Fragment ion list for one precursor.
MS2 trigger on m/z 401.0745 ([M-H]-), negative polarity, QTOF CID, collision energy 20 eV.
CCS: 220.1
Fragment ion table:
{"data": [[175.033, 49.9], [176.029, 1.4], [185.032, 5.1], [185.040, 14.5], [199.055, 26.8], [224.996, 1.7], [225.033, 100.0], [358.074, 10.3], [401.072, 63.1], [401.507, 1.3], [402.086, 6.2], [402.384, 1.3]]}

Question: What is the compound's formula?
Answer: C18H18N4O3S2
Question: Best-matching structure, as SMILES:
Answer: Cc1cc(S(N)(=O)=O)ccc1CNC(=O)Nc1ncc(-c2ccccc2)s1
